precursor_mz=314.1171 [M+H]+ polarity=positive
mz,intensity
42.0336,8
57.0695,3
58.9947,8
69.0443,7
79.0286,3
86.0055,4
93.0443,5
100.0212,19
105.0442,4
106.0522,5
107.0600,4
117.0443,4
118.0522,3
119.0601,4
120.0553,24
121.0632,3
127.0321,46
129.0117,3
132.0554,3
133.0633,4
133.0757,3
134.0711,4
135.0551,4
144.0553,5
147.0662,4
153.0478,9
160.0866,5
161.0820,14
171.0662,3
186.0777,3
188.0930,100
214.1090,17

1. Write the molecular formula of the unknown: C14H15N7S
2. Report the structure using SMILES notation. c1cnn(-c2ccc(N3CCN(c4nccs4)CC3)nn2)c1
3. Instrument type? Orbitrap ID-X
4. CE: 60% (normalized)
